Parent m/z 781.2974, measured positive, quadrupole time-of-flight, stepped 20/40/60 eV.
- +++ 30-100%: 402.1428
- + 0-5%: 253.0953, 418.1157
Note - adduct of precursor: [2M+Na]+. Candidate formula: C21H21N3O4. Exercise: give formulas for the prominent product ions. 402.1428 C21H21N3NaO4+, 253.0953 C13H14N2NaO2+. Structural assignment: O=C(CCN1C(=O)COc2ccccc21)Nc1cccc(N2CCCC2=O)c1.
